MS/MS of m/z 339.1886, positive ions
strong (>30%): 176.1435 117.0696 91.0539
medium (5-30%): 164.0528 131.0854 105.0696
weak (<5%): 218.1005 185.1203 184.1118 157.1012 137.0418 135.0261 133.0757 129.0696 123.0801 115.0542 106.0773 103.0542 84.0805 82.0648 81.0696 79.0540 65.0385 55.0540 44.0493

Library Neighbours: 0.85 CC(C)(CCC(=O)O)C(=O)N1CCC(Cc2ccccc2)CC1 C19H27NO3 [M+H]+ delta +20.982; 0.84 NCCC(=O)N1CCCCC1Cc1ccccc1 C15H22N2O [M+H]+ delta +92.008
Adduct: [M+H]+
Neutral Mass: 338.1817
Formula: C21H26N2S
Fragments: 176.1435 C12H18N+; 164.0528 C9H10NS+; 131.0854 C10H11+; 117.0696 C9H9+; 105.0696 C8H9+; 91.0539 C7H7+; 81.0696 C6H9+
Rdbe: 10
Smiles: Cc1cc(C)cc(NC(=S)N2CCC(Cc3ccccc3)CC2)c1
Instrument: Orbitrap ID-X
Collision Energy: NCE 60%
